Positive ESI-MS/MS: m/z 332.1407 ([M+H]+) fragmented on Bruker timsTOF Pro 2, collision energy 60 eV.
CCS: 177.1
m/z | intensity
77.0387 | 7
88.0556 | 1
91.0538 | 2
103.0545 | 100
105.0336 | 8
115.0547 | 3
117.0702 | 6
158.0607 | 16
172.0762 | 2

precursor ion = C17H19FN3O3+
diagnostic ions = 77.0387 = phenyl
formula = C17H18FN3O3
groups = amide, benzene ring, pyrrolidine
smiles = NC(=O)C1CC(F)CN1C(=O)CCc1ncc(-c2ccccc2)o1
name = (2S,4R)-4-fluoro-1-[3-(5-phenyl-1,3-oxazol-2-yl)propanoyl]pyrrolidine-2-carboxamide
